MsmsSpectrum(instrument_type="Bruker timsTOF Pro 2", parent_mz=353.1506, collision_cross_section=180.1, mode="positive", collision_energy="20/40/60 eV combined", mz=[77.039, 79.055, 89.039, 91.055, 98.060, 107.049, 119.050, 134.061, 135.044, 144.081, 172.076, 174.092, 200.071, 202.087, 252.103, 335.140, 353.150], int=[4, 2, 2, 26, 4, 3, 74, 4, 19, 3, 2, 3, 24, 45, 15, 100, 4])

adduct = [M+H]+
neutral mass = 352.1423
precursor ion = C20H21N2O4+
fragments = 335.140 C20H19N2O3+; 202.087 C12H12NO2+; 200.071 C12H10NO2+; 119.050 C8H7O+; 91.055 C7H7+
neutral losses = H2O (water) to 335.140
diagnostic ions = 91.055 = benzyl/tropylium, 77.039 = phenyl
formula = C20H20N2O4
rdbe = 12
groups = carboxylic acid, amide, lactam, benzene ring
smiles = c1ccc(CN2CCCC2=O)cc1C(=O)NCc1cccc(C(=O)O)c1
